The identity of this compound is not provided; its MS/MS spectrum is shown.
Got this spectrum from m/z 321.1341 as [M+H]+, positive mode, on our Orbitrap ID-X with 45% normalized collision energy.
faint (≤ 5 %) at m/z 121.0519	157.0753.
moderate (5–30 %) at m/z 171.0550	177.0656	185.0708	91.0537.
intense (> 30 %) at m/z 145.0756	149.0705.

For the [M+H]+ case the neutral comes to 321.1341 - 1.0073 = 320.1268 Da.
26 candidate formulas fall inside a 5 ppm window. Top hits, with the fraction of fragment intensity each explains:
C13H17ClN8 +1.1 ppm, 94%
C18H16N4O2 -1.6 ppm, 100%
C9H18FN8O2P -1.9 ppm, 100%
C13H16F4N4O +2.5 ppm, 79%
C11H13FN10O +3.2 ppm, 96%
Rather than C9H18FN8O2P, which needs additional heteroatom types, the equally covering C18H16N4O2 is selected (-1.6 ppm, RDBE 13).
Fragments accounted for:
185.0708 C11H9N2O+, loss of C7H8N2O
177.0656 C9H9N2O2+, loss of C9H8N2
171.0550 C10H7N2O+, loss of C8H10N2O
149.0705 C8H9N2O+, loss of C10H8N2O
145.0756 C9H9N2+, loss of C9H8N2O2
Putative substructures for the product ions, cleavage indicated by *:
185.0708 *CC(=O)Nc1cccc2ncccc12
177.0656 *C(=O)Cn1nc(C2CC2)ccc1=O
171.0550 *C(=O)Nc1cccc2ncccc12
149.0705 *Cn1nc(C2CC2)ccc1=O
This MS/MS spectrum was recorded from O=C(Cn1nc(C2CC2)ccc1=O)Nc1cccc2ncccc12, which has the formula C18H16N4O2.
